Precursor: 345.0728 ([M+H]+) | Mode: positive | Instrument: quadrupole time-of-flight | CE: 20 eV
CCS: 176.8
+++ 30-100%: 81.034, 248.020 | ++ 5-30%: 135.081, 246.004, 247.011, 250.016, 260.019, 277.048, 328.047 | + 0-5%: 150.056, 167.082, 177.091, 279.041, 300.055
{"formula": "C17H16N2O2S2", "smiles": "O=C(NCc1ccco1)c1c(-n2cccc2)sc2c1CCSC2"}
